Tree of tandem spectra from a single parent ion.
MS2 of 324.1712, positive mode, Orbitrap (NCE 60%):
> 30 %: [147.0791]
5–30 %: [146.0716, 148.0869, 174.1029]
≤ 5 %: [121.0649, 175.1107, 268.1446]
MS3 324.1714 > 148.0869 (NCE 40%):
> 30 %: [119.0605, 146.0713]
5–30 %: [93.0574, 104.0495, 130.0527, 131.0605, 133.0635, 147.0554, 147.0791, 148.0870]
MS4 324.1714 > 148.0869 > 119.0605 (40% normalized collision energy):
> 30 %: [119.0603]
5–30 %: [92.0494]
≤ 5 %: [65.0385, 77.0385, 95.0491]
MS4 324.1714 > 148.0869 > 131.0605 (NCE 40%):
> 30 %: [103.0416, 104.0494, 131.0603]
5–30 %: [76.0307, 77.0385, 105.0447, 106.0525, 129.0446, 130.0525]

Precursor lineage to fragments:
C19H22N3O2+ -(C11H12O2)-> C8H10N3+ -(CH3N)-> C7H7N2+
C19H22N3O2+ -(C11H12O2)-> C8H10N3+ -(H3N)-> C8H7N2+
- How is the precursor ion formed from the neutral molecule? [M+H]+
- Predicted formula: C19H21N3O2
- Which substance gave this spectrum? N-[1-methyl-3-(2-phenoxyethyl)-1,3-dihydro-2H-benzimidazol-2-ylidene]propanamide
- Top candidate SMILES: CCC(=O)N=c1n(C)c2ccccc2n1CCOc1ccccc1
